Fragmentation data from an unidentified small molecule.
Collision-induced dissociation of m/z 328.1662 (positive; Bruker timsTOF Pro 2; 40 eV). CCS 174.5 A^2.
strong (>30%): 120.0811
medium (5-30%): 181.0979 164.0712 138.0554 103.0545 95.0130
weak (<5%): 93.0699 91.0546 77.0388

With [M+H]+ as the ion type, we get M = 328.1662 - 1.0073 = 327.1589.
36 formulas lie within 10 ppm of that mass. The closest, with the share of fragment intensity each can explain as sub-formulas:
C15H22FN3O4 -1.6 ppm, 100%
C18H21N3O3 +1.9 ppm, 100%
C12H22N7O2P +5.1 ppm, 100%
Result: C18H21N3O3 (+1.9 ppm, RDBE 10). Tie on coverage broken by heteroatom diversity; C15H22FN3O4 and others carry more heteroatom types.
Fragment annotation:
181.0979 C9H13N2O2+, loss of C9H9NO
164.0712 C9H10NO2+, loss of C9H12N2O
138.0554 C7H8NO2+, loss of C11H14N2O
120.0811 C8H10N+, loss of C10H12N2O3; phenylalanine immonium
103.0545 C8H7+, loss of C10H15N3O3
95.0130 C5H3O2+, loss of C13H19N3O
93.0699 C7H9+, loss of C11H13N3O3
Structural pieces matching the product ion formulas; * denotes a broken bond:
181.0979 *N1CCN(C(=O)c2ccco2)CC1
164.0712 *CCN(CC*)C(=O)c1ccco1
120.0811 *C(N)Cc1ccccc1
103.0545 *C(*)Cc1ccccc1
With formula C18H21N3O3, the structure that explains the spectrum is NC(Cc1ccccc1)C(=O)N1CCN(C(=O)c2ccco2)CC1.
